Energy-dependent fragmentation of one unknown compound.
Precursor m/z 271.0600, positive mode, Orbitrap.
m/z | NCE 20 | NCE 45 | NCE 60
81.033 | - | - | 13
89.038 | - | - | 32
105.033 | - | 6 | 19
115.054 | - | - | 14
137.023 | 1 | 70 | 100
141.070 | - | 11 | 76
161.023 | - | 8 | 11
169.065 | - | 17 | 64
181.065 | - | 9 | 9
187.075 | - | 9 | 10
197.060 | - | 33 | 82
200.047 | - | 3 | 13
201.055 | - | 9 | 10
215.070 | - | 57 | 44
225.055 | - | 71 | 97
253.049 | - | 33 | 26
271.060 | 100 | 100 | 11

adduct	[M+H]+
fragments	253.049 C15H9O4+, 225.055 C14H9O3+, 161.023 C9H5O3+, 81.033 C5H5O+
formula	C15H10O5
class	Phenylpropanoids and polyketides / Isoflavonoids
np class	Shikimates and Phenylpropanoids > Isoflavonoids > Isoflavones
smiles	O=c1c(-c2ccc(O)c(O)c2)coc2cc(O)ccc12
name	3',4',7-Trihydroxyisoflavone
